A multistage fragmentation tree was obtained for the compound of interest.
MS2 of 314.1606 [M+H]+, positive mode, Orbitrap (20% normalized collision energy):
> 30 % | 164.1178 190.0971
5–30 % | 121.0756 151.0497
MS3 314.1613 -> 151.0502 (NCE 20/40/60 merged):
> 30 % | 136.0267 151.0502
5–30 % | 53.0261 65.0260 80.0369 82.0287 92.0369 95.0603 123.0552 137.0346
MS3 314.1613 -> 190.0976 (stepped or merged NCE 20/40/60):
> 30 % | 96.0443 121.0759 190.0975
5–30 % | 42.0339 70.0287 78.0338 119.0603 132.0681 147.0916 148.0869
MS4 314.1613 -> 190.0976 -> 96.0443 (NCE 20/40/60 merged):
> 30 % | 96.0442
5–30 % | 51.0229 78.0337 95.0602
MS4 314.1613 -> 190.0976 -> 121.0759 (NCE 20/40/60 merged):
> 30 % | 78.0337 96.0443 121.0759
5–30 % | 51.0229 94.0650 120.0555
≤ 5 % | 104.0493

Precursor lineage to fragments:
C16H20N5O2+ -(C9H13N3)-> C7H7N2O2+
C16H20N5O2+ -(C6H8N2O)-> C10H12N3O+ -(C5H6N2)-> C5H6NO+
C16H20N5O2+ -(C6H8N2O)-> C10H12N3O+ -(C3H3NO)-> C7H9N2+
formula: C16H19N5O2
smiles: c1ccc(NC(=O)N2CCN(c3ccccn3)CC2)c(OC)n1
